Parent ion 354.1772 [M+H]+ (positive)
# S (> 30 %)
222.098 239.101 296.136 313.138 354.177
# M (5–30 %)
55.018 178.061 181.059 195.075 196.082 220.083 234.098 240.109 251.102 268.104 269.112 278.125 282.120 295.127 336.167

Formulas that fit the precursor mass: C15H23N5O5 (0.0 ppm), C15H29ClFN3OS (-1.3 ppm), C15H31NO4S2 (+1.3 ppm), C10H23F4N5O4 (+3.7 ppm); 22 CHNOPSFCl formulas within 5 ppm. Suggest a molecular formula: C15H23N5O5. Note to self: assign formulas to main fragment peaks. 313.138 C12H19N5O5+; 296.136 C12H18N5O4+; 222.098 C9H12N5O2+. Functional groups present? alcohol, imidazole, pyrimidine. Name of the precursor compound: 7-(3-(allyloxy)-2-hydroxypropyl)-8-((2-hydroxypropyl)amino)-3-methyl-1H-purine-2,6(3H,7H)-dione. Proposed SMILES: C=CCOCC(O)Cn1c(NCC(C)O)nc2c1c(=O)[nH]c(=O)n2C. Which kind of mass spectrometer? Orbitrap ID-X. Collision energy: NCE 30%.
